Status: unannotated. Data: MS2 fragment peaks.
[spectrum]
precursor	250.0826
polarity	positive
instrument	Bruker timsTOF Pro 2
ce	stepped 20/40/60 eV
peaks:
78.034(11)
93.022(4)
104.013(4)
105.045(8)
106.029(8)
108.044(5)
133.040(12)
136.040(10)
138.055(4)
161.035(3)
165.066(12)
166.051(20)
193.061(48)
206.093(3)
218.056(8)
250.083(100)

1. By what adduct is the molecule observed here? [M+H]+
2. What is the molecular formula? C11H11N3O4
3. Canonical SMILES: COC(=O)c1cnc2c(c1)c(=O)n(C)c(=O)n2C
4. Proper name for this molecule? methyl 1,3-dimethyl-2,4-dioxo-1H,2H,3H,4H-pyrido[2,3-d]pyrimidine-6-carboxylate
